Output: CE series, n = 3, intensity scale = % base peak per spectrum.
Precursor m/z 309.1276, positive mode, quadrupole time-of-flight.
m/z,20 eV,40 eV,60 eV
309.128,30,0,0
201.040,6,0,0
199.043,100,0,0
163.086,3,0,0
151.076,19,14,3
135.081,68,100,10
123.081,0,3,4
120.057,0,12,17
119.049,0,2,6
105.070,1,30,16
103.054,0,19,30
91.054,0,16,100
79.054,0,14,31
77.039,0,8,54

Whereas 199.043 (C9H11O3S+) is the most intense fragment under gentle conditions, 91.054 (C7H7+) prevails under harsh ones.
{"adduct": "[M+H]+", "formula": "C15H20N2O3S", "smiles": "Cc1cc(S(=O)(=O)n2cc(C)nc2CC)c(C)cc1OC"}
